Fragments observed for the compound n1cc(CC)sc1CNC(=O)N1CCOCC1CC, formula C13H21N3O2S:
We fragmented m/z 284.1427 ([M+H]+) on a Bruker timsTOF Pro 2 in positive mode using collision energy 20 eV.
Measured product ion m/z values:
large [> 30 %]: 169.044 [C7H9N2OS+]; 126.038 [C6H8NS+]
medium [5–30 %]: 116.108 [C6H14NO+]
small [≤ 5 %]: 284.143 [C13H22N3O2S+]; 142.087 [C7H12NO2+]
Ion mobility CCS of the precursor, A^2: 168.1
